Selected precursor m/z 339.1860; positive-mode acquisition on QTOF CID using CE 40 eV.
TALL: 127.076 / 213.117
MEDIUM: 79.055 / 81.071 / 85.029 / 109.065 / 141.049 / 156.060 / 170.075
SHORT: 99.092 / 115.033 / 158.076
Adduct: [M+H]+
Formula: C16H26N4O2S
Smiles: s1nc(CC)nc1N1CCCN(C(=O)CCC2CCCO2)CC1
